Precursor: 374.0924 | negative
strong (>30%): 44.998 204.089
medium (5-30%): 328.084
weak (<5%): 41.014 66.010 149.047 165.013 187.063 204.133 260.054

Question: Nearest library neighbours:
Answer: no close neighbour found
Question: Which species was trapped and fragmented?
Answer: [M+HCOO]-
Question: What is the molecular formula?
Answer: C15H15N5O2S
Question: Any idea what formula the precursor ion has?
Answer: C16H16N5O4S-
Question: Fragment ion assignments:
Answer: 204.089 C9H10N5O-
Question: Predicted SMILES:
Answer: Cc1cc(OC2CN(C(=O)Cc3ccsc3)C2)n2ncnc2n1
Question: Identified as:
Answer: 1-[3-({5-methyl-[1,2,4]triazolo[1,5-a]pyrimidin-7-yl}oxy)azetidin-1-yl]-2-(thiophen-3-yl)ethan-1-one
Question: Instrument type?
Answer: Orbitrap ID-X
Question: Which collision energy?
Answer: 20% (normalized)
